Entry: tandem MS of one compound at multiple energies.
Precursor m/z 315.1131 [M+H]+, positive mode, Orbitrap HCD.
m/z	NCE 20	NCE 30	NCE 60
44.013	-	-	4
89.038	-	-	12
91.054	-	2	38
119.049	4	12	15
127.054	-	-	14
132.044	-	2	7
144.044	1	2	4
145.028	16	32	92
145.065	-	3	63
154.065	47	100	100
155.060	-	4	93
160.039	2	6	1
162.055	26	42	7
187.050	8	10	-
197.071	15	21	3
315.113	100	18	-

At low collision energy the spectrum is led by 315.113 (C20H15N2O2+); at high energy, 154.065 (C11H8N+) takes over.
For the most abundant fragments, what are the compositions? 197.071 C12H9N2O+; 162.055 C9H8NO2+; 154.065 C11H8N+; 145.028 C9H5O2+; 127.054 C10H7+; 119.049 C8H7O+; 91.054 C7H7+; 89.038 C7H5+. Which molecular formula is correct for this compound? C20H14N2O2. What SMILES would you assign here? O=C(NN=Cc1cccc2ccccc12)c1cc2ccccc2o1. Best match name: N'-(1-naphthylmethylene)-1-benzofuran-2-carbohydrazide.
